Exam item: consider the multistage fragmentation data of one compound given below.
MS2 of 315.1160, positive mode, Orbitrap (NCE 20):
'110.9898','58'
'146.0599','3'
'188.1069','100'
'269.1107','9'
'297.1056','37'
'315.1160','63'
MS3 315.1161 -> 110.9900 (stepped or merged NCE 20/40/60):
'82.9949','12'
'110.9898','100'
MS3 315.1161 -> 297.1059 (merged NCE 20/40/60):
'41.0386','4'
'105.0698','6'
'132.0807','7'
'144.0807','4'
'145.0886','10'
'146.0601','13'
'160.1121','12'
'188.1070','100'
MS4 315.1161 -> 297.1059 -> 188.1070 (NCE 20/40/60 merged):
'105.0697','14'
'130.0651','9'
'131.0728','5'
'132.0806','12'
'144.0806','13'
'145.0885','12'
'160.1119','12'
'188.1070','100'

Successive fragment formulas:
C17H19N2O2S+ -(C12H16N2O)-> C5H3OS+
C17H19N2O2S+ -(H2O)-> C17H17N2OS+ -(C5H3NS)-> C12H14NO+
{"adduct": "[M+H]+", "formula": "C17H18N2O2S", "smiles": "Cc1cc(C)cc(N2CCC(NC(=O)c3cccs3)C2=O)c1"}
